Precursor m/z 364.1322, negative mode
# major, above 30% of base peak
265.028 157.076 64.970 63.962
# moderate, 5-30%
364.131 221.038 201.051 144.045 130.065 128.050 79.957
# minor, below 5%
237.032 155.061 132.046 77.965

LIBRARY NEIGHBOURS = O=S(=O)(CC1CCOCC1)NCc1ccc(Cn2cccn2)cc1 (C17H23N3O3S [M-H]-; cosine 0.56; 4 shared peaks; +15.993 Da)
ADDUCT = [M-H]-
NEUTRAL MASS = 365.1409
CANDIDATE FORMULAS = C10H20FN9O3S (+0.3 ppm), C16H26F2NO2PS (+1.3 ppm), C13H27F3NO3PS (-1.8 ppm), C17H23N3O4S (-4.0 ppm); 41 CHNOPSFCl formulas within 5 ppm
FORMULA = C17H23N3O4S
NAME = (2R)-3-(1H-indol-3-yl)-2-{[(4-methylpiperidin-1-yl)sulfonyl]amino}propanoic acid
SMILES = CC1CCN(S(=O)(=O)NC(Cc2c[nH]c3ccccc23)C(=O)O)CC1
INSTRUMENT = Orbitrap ID-X
COLLISION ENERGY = stepped or merged NCE 20/30/60
